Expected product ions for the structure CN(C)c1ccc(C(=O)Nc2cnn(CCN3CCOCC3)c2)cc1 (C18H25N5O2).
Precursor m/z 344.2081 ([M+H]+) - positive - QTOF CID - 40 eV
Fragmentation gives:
70.065	75
84.081	60
86.096	25
114.092	999
148.076	97
